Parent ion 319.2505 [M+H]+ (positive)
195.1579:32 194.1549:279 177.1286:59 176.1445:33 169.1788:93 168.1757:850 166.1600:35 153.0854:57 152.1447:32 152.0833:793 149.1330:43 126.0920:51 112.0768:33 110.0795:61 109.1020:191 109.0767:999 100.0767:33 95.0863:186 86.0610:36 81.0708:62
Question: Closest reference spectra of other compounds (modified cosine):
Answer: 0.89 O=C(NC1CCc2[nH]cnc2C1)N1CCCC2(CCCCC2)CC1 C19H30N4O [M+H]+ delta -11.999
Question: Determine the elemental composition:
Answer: C18H30N4O
Question: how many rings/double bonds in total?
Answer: 6
Question: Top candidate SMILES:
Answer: Cn1ccc(CCNC(=O)N2CCCC3(CCCCC3)CC2)n1
Question: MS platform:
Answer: Bruker timsTOF Pro 2
Question: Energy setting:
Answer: 40 eV
